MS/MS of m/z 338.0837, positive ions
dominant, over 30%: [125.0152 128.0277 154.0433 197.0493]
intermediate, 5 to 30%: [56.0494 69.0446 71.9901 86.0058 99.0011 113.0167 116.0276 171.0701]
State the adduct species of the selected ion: [M+H]+
Neutral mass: 337.0764
Formula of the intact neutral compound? C14H16ClN5OS
Major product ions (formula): 197.0493 C7H9N4OS+, 171.0701 C6H11N4S+, 154.0433 C6H8N3S+, 128.0277 C4H6N3S+, 125.0152 C7H6Cl+, 113.0167 C4H5N2S+, 99.0011 C3H3N2S+, 69.0446 C3H5N2+
Indicative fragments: 125.0152 = chlorobenzyl
Structure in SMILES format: Cc1nnc(N2CC(NC(=O)NCc3ccc(Cl)cc3)C2)s1
Compound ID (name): 1-[(4-Chlorophenyl)methyl]-3-[1-(5-methyl-1,3,4-thiadiazol-2-yl)azetidin-3-yl]urea
Which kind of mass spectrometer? Orbitrap ID-X
Which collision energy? NCE 60%
